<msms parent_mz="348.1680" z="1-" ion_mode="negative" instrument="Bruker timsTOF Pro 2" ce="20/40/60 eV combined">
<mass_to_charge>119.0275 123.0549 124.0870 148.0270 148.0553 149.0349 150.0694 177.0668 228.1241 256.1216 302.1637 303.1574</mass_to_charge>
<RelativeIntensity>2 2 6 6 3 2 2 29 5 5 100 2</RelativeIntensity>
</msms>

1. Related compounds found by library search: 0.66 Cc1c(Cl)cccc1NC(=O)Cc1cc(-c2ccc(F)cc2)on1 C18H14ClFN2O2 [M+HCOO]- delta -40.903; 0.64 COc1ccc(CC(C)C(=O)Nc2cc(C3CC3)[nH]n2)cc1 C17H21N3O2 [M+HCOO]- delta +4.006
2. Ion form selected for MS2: [M+HCOO]-
3. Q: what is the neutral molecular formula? C15H21N5O2
4. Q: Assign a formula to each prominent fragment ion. 302.1637 C15H20N5O2-, 177.0668 C9H9N2O2-, 124.0870 C6H10N3-
5. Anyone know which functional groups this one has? urea; pyridine; pyrazole
6. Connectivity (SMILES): CCCn1cc(NC(=O)NCc2cccnc2OCC)cn1
7. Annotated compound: 1-[(2-ethoxypyridin-3-yl)methyl]-3-(1-propyl-1H-pyrazol-4-yl)urea
